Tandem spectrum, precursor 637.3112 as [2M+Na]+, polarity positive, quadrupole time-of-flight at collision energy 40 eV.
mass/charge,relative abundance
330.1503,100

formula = C17H25NO2S
fragments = 330.1503 C17H25NNaO2S+
